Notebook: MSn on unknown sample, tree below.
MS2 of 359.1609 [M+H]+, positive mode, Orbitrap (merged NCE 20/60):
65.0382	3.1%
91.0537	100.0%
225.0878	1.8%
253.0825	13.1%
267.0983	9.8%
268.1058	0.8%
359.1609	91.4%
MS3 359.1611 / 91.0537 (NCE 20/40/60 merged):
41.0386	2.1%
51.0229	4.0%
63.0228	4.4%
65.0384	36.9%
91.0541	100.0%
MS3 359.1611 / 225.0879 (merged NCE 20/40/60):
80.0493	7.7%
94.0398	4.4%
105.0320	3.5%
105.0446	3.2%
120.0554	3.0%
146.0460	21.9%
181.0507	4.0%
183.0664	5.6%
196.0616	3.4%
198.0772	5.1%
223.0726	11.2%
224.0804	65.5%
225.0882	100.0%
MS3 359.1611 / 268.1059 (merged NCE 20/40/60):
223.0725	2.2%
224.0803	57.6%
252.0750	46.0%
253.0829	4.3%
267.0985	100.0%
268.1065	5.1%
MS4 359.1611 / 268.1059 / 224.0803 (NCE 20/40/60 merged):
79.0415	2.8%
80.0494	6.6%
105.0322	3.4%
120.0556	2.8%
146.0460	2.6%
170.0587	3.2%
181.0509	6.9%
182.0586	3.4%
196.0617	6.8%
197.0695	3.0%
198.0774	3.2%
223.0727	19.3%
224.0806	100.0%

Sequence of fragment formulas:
C20H19N6O+, minus C13H12N6O gives C7H7+
C20H19N6O+, minus C9H10O gives C11H9N6+
C20H19N6O+, minus C7H7 gives C13H12N6O+, minus C2H4O gives C11H8N6+
formula	C20H18N6O
smiles	COc1ccc(Nc2nc(NCc3ccccc3)c3nccnc3n2)cc1
